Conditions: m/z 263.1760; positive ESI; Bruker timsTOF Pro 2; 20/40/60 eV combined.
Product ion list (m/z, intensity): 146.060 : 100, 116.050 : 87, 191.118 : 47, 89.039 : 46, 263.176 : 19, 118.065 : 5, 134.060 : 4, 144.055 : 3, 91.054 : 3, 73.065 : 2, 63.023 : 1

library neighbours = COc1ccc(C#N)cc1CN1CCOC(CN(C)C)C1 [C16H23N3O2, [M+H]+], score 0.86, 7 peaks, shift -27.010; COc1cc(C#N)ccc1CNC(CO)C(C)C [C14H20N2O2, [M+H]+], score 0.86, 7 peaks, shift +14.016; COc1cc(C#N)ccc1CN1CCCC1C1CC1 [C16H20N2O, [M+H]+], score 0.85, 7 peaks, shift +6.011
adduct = [M+H]+
neutral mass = 262.1681
candidate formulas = C12H23FN2O3 (-2.1 ppm), C15H22N2O2 (+2.3 ppm), C13H27O3P (-4.0 ppm); 7 CHNOPSFCl formulas within 10 ppm
formula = C15H22N2O2
fragments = 191.118 C11H15N2O+, 146.060 C9H8NO+, 116.050 C8H6N+
groups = alcohol, methoxy, tertiary amine, nitrile, benzene ring
smiles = CCN(Cc1ccc(C#N)cc1OC)C(C)(C)CO
name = 4-{[ethyl(1-hydroxy-2-methylpropan-2-yl)amino]methyl}-3-methoxybenzonitrile
